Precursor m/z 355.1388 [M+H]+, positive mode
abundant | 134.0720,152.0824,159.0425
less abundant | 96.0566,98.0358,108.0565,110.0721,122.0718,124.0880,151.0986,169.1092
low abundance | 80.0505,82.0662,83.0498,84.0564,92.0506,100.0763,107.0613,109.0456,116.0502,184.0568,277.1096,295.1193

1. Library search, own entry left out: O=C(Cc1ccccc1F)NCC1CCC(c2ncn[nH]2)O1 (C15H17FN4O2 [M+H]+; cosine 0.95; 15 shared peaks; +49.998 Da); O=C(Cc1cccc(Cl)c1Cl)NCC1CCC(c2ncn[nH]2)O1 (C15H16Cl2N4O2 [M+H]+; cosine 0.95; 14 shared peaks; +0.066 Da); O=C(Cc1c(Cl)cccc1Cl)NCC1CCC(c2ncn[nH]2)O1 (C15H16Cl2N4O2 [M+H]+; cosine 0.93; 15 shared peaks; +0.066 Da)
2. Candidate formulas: C16H17F3N4O2 (+3.3 ppm), C11H23F4N2O4P (-4.6 ppm), C13H21F3N4O2S (-6.2 ppm); 80 CHNOPSFCl formulas within 10 ppm
3. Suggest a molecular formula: C16H17F3N4O2
4. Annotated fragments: 295.1193 C16H15N4O2+; 159.0425 C8H6F3+; 122.0718 C6H8N3+
5. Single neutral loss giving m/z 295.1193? F3H3
6. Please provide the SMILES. O1C(CNC(=O)Cc2ccccc2C(F)(F)F)CCC1c1ncn[nH]1
7. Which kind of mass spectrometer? Bruker timsTOF Pro 2
8. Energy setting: 40 eV
9. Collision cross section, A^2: 177.0
